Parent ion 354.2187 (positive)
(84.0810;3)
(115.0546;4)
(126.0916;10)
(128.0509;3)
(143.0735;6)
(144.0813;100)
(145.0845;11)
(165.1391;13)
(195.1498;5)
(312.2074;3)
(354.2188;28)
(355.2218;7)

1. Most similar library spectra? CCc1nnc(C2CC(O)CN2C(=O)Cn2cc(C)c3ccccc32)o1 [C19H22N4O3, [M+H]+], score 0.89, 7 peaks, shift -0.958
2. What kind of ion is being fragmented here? [M+H]+
3. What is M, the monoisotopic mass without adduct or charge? 353.2103
4. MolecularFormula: C21H27N3O2
5. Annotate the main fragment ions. 195.1498 C11H19N2O+, 165.1391 C10H17N2+, 144.0813 C10H10N+, 143.0735 C10H9N+, 126.0916 C7H12NO+
6. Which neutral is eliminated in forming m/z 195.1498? C10H9NO
7. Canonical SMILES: CC(=O)N(CC1CCCN1C(=O)Cn1c(C)cc2ccccc21)C1CC1
8. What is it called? N-cyclopropyl-N-({1-[2-(2-methyl-1H-indol-1-yl)acetyl]pyrrolidin-2-yl}methyl)acetamide
9. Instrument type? Bruker timsTOF Pro 2
10. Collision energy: 20/40/60 eV combined
11. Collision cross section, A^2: 183.5
